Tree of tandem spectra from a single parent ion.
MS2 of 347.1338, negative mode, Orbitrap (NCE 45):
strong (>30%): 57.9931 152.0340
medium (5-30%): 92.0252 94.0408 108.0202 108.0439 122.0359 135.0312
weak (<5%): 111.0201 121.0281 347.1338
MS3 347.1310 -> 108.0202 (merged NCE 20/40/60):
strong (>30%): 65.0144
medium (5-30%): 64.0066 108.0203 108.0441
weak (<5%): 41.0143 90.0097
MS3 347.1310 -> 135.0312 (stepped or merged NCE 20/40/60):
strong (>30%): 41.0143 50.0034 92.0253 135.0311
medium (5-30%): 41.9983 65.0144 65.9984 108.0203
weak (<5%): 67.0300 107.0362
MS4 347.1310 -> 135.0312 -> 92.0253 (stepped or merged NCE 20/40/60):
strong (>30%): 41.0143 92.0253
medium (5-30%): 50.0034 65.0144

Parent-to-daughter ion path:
C17H17F2N4O2- -(C13H15F2NO)-> C4H2N3O-
C17H17F2N4O2- -(C12H14F2O)-> C5H3N4O- -(CHNO)-> C4H2N3-
Which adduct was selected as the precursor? [M-H]-. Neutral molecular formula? C17H18F2N4O2. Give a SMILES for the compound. O=C(NO)c1cnc(NC2(c3ccccc3)CCC(F)(F)CC2)nc1.
